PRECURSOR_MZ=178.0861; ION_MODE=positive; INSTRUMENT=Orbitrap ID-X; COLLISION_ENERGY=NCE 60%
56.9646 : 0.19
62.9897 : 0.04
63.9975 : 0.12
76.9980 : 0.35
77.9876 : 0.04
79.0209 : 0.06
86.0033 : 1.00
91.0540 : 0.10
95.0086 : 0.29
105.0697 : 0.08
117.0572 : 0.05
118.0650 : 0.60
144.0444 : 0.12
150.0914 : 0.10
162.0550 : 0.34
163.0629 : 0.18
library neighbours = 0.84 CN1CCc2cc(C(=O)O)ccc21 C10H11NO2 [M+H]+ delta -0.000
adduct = [M+H]+
formula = C10H11NO2
diagnostic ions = 91.0540 = benzyl/tropylium
name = 1-methylindoline-6-carboxylic acid
smiles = CN1CCc2ccc(C(=O)O)cc21
